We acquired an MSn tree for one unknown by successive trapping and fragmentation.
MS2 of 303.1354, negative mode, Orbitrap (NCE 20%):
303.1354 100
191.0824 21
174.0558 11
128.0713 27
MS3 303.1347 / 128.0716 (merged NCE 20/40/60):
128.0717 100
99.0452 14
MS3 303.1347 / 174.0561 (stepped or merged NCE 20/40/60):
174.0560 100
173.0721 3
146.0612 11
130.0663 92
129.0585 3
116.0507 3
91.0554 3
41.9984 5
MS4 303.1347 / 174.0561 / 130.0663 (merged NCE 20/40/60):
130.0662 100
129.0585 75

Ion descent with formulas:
C16H19N2O4-, minus C10H9NO2 gives C6H10NO2-
C16H19N2O4-, minus C6H11NO2 gives C10H8NO2-, minus CO2 gives C9H8N-
{"adduct": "[M-H]-", "formula": "C16H20N2O4", "smiles": "C(=O)(NCC(=O)NCC1(C(=O)O)CCC1)c1cccc(C)c1"}
